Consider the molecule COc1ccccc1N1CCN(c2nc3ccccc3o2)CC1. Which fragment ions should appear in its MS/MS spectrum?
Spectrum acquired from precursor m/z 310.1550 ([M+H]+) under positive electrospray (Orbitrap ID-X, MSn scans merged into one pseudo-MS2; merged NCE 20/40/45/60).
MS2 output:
65.0385 <0.19>; 91.0541 <0.09>; 92.0493 <0.03>; 93.0334 <0.05>;
118.0649 <0.14>; 120.0442 <0.38>; 121.0520 <0.10>; 133.0520 <0.03>;
134.0598 <0.10>; 146.0598 <0.04>; 148.0754 <0.04>; 150.0911 <0.22>;
161.0708 <0.71>; 176.1069 <0.04>; 187.0864 <0.05>; 310.1549 <1.00>
